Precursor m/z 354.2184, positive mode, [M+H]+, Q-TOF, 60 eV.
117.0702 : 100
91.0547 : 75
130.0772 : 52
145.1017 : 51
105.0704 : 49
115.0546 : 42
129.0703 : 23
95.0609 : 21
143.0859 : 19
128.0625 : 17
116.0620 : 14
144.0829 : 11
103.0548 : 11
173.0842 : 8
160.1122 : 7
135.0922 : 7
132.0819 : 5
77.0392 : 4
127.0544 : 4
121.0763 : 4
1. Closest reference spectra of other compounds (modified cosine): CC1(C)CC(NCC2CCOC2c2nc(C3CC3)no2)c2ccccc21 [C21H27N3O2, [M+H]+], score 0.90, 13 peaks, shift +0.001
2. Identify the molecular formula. C21H27N3O2
3. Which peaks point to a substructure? 91.0547 = benzyl/tropylium
4. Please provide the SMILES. Cn1cc(C2OCCCC2C(=O)N2Cc3ccccc3C(C)(C)C2)cn1
5. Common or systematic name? 4,4-dimethyl-2-[(2R,3R)-2-(1-methyl-1H-pyrazol-4-yl)oxane-3-carbonyl]-1,2,3,4-tetrahydroisoquinoline
